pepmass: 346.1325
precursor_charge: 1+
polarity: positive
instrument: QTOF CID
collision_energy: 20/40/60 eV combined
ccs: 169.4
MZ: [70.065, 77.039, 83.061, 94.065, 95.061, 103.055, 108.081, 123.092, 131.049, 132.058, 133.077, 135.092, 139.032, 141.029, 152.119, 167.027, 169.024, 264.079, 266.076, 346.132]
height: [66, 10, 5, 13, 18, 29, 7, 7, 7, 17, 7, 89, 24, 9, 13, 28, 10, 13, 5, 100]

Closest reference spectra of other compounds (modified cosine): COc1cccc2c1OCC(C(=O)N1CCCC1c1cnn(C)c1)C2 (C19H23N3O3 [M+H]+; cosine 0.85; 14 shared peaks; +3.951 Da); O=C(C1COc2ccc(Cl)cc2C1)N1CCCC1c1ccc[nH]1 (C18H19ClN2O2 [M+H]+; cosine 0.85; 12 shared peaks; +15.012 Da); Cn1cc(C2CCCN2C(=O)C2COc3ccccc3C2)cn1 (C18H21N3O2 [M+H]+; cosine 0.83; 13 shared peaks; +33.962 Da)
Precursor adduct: [M+H]+
Theoretical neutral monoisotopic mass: 345.1244
Formula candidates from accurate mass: C11H19F4N5OS (+1.7 ppm), C18H20ClN3O2 (+2.4 ppm), C10H25Cl2N7S (-4.9 ppm); 65 CHNOPSFCl formulas within 10 ppm
What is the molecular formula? C18H20ClN3O2
Precursor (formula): C18H21ClN3O2+
Hallmark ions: 77.039 = phenyl; 70.065 = pyrrolinium (proline/pyrrolidine immonium)
SMILES: Cn1cc(C2CCCN2C(=O)C2COc3ccc(Cl)cc3C2)cn1
Putative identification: 4-[1-(6-chloro-3,4-dihydro-2H-1-benzopyran-3-carbonyl)pyrrolidin-2-yl]-1-methyl-1H-pyrazole
